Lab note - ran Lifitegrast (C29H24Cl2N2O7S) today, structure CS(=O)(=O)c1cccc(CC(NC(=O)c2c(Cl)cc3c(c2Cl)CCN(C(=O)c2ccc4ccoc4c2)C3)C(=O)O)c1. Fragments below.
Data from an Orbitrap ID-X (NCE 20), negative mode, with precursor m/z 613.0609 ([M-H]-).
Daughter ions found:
{"peaks": [[169.033, 0.15], [181.032, 0.04], [194.028, 0.02], [196.043, 0.05], [224.038, 0.05], [225.022, 1.00], [240.033, 0.04], [268.028, 0.87], [326.058, 0.03], [344.024, 0.07], [364.061, 0.06], [533.093, 0.08], [613.060, 0.45]]}
